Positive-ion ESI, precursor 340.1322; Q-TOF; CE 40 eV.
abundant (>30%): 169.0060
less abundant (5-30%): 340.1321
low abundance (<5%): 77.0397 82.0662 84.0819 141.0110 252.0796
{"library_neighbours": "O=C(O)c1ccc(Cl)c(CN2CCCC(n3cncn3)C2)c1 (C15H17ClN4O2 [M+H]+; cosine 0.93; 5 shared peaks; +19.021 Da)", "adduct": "[M+H]+", "formula": "C17H22ClNO4", "precursor_ion": "C17H23ClNO4+", "smiles": "O=C(O)c1ccc(Cl)c(CN2CCC(OC3CCOC3)CC2)c1"}
